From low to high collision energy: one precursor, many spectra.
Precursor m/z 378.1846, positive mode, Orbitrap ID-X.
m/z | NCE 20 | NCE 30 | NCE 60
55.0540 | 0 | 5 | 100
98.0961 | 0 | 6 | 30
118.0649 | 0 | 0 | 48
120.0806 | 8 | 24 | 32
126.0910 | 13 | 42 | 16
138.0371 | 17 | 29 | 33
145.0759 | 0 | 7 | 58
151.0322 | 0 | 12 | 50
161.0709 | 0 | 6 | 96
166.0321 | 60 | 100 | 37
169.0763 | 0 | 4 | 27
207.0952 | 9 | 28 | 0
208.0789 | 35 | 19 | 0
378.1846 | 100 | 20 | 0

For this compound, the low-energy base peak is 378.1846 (C19H28N3O3S+) and the high-energy base peak is 55.0540 (C4H7+).
{"adduct": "[M+H]+", "formula": "C19H27N3O3S", "smiles": "CCCCN1N=C(C(=O)N2CCCCCC2)S(=O)(=O)c2ccc(C)cc21", "name": "1-AZEPANYL(1-BUTYL-7-METHYL-4,4-DIOXIDO-1H-4,1,2-BENZOTHIADIAZIN-3-YL)METHANONE"}
